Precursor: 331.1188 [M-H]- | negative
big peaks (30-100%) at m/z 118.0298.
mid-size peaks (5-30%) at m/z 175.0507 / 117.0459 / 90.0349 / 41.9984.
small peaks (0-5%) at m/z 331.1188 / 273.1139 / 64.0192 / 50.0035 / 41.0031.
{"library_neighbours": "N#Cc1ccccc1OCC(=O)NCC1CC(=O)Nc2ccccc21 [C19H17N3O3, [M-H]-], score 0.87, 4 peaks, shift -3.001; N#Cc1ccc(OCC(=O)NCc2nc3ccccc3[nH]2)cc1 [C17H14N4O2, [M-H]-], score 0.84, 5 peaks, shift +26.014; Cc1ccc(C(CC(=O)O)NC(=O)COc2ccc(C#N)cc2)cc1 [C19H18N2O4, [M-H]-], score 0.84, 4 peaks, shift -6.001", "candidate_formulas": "C9H22FN4O6P (-0.1 ppm), C10H24N2O8S (+2.2 ppm), C19H16N4O2 (-3.8 ppm); 36 CHNOPSFCl formulas within 5 ppm", "formula": "C19H16N4O2", "fragments": "273.1139 C17H13N4-, 175.0507 C9H7N2O2-, 118.0298 C7H4NO-, 90.0349 C6H4N-, 41.9984 CNO-", "smiles": "Cn1cc(C=NNC(=O)COc2ccccc2C#N)c2ccccc21", "name": "2-(2-cyanophenoxy)-N'-[(1-methyl-1H-indol-3-yl)methylene]acetohydrazide", "instrument": "Orbitrap ID-X, MSn scans merged into one pseudo-MS2", "collision_energy": "stepped or merged NCE 15/20/40/60"}
